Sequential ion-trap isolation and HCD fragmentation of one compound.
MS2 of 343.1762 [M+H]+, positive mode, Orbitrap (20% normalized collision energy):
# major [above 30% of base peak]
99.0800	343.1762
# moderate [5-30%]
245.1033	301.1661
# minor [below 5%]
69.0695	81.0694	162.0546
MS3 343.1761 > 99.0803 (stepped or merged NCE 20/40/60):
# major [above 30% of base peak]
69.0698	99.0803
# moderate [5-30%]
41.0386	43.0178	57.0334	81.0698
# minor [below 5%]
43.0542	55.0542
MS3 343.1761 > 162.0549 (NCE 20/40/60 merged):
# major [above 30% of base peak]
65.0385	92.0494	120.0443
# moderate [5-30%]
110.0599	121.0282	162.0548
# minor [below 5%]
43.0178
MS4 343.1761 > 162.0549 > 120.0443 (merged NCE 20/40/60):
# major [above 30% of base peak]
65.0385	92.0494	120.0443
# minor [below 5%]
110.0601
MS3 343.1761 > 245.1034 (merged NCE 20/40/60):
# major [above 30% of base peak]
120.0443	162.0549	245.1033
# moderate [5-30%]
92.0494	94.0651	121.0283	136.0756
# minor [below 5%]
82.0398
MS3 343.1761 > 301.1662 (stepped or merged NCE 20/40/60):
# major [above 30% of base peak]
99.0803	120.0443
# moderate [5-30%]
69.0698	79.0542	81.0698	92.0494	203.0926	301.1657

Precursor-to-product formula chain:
C18H23N4O3+ -(C12H12N4O2)-> C6H11O+
C18H23N4O3+ -(C9H15N3O)-> C9H8NO2+ -(C2H2O)-> C7H6NO+
C18H23N4O3+ -(C6H10O)-> C12H13N4O2+
C18H23N4O3+ -(C2H2O)-> C16H21N4O2+
Molecular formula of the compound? C18H22N4O3
Resolved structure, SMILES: CC(=O)Nc1ccc(C(=O)Nc2cnn(CC3CCOCC3)c2)cc1
